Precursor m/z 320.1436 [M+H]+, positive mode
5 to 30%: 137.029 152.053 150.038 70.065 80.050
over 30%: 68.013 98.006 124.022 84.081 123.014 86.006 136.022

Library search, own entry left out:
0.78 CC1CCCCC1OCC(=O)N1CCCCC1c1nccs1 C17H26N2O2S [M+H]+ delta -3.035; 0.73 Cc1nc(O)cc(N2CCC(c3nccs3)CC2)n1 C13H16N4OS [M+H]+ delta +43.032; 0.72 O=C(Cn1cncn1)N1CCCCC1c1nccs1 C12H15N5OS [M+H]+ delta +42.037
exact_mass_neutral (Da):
319.1354
Formula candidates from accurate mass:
C8H23ClFN7OS (+1.8 ppm), C16H21N3O2S (+2.7 ppm), C21H18FNO (-2.9 ppm); 43 CHNOPSFCl formulas within 10 ppm
What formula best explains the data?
C16H21N3O2S
Fragment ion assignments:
137.029 C7H7NS+; 136.022 C7H6NS+; 124.022 C6H6NS+; 123.014 C6H5NS+; 98.006 C4H4NS+; 86.006 C3H4NS+; 84.081 C5H10N+; 68.013 C3H2NO+
Peaks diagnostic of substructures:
84.081 = tetrahydropyridinium (piperidine type)
Top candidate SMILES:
CCC(C)c1cc(C(=O)N2CCCCC2c2nccs2)on1
Instrument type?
Bruker timsTOF Pro 2
CE:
60 eV
CCS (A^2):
179.4
